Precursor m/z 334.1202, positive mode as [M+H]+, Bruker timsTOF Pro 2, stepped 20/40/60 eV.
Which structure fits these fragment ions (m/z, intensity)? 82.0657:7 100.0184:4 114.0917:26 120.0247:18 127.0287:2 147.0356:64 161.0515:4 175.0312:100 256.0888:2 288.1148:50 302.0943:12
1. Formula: C16H16FN3O4
2. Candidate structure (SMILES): c12cc(F)cc(C(=O)N3CCCC3(COC)C(=O)O)c1nccn2
